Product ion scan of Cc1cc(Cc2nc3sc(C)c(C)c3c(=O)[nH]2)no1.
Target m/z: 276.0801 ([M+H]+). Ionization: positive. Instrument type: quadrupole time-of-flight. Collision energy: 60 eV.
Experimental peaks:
(166.033,1.00)
(138.038,0.34)
(111.027,0.30)
(104.050,0.16)
(97.011,0.21)
(94.065,0.15)
(92.050,0.13)
(77.039,0.15)
Collision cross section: 158.5
